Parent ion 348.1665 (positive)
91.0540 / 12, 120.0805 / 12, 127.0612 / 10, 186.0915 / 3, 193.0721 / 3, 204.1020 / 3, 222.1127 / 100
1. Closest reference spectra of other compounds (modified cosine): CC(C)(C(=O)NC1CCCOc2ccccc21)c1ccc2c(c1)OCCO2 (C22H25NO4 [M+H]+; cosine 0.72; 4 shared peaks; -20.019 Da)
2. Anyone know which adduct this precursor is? [M+H]+
3. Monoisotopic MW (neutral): 347.1594
4. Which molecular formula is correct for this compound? C16H21N5O4
5. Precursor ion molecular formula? C16H22N5O4+
6. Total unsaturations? 9
7. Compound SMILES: NC(=O)c1ncn(C2OC(CNCc3ccccc3)C(O)C2O)c1N
8. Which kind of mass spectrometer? Orbitrap ID-X
9. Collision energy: NCE 20%
